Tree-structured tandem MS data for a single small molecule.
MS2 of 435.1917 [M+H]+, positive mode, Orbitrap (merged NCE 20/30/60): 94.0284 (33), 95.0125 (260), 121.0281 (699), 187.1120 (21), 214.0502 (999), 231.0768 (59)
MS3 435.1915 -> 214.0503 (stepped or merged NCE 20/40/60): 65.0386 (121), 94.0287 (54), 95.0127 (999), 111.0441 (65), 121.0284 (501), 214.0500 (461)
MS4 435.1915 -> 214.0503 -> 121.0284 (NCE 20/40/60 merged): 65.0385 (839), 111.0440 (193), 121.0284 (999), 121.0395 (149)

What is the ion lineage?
C25H27N2O5+ -(C13H19NO2)-> C12H8NO3+ -(C5H3NO)-> C7H5O2+
FORMULA	C25H26N2O5
CLASS	Benzenoids > Benzene and substituted derivatives > Anilides
SMILES	COc1ccc(C2(CNC(=O)c3ccc(NC(=O)c4ccco4)cc3)CCOCC2)cc1
NAME	JW 55
